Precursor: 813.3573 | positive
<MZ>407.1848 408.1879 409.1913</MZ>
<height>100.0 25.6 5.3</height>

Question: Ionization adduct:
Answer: [2M+H]+
Question: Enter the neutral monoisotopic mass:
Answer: 406.1753
Question: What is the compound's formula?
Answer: C21H22N6O3
Question: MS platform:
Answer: Bruker timsTOF Pro 2
Question: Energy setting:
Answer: 20 eV
Question: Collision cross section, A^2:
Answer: 269.4
